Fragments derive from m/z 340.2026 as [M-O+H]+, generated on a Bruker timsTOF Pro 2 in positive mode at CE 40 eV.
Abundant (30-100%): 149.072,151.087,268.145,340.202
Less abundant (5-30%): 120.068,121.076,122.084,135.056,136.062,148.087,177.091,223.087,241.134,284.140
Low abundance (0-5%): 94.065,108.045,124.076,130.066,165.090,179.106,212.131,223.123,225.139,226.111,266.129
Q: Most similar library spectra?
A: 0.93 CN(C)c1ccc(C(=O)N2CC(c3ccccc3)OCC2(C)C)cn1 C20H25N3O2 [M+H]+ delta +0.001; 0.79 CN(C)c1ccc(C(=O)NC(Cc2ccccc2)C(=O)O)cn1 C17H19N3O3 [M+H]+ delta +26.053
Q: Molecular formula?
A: C20H25N3O3
Q: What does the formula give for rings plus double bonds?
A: 10
Q: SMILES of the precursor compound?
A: COc1ccccc1C1CCN(C(=O)c2c[nH]nc2C2CCOCC2)C1
